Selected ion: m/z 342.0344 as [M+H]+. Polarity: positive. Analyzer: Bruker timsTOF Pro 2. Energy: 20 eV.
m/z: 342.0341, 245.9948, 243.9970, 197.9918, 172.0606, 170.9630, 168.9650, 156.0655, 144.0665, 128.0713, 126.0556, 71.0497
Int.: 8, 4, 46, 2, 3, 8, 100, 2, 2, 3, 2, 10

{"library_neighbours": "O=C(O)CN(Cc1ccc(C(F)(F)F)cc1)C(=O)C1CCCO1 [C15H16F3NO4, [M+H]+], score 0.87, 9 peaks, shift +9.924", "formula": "C14H16BrNO4", "smiles": "O=C(O)CN(Cc1cccc(Br)c1)C(=O)C1CCCO1"}
